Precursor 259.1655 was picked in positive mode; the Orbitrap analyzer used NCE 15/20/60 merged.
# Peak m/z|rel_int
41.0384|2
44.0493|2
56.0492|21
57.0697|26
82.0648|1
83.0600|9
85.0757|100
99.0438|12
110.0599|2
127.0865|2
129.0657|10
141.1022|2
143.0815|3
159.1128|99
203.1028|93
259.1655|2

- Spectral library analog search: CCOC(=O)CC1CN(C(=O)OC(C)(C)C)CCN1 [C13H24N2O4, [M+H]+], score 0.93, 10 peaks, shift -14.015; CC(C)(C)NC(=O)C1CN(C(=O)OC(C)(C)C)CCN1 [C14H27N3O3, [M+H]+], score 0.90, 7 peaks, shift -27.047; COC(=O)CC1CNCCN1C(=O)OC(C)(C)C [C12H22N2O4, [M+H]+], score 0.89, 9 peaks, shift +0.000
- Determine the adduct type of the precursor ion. [M+H]+
- Provide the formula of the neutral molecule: C12H22N2O4
- SMILES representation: COC(=O)CC1CN(C(=O)OC(C)(C)C)CCN1
